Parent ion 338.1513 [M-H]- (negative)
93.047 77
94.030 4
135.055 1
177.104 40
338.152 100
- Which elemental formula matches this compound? C19H21N3O3
- Proposed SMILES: CC(=O)Nc1ccc(C(=O)N(CC2CCCO2)c2ccncc2)cc1
- Instrument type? Bruker timsTOF Pro 2
- Energy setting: 20/40/60 eV combined
- Collision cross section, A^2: 187.9
